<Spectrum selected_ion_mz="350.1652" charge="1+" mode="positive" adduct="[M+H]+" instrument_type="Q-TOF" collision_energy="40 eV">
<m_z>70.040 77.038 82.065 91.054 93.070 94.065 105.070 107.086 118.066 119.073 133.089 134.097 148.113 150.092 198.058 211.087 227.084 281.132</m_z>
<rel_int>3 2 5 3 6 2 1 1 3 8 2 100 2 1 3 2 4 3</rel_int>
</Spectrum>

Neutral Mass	349.1572
Precursor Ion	C16H24N5O2S+
Fragments	134.097 C9H12N+, 119.073 C8H9N+, 93.070 C7H9+
Formula	C16H23N5O2S
Rdbe	8
Groups	aniline nitrogen, sulfonamide, benzene ring, piperidine
Smiles	Cc1ccc(S(=O)(=O)N2CCC(n3cncn3)CC2)cc1N(C)C
Name	N,N,2-trimethyl-5-{[4-(1H-1,2,4-triazol-1-yl)piperidin-1-yl]sulfonyl}aniline
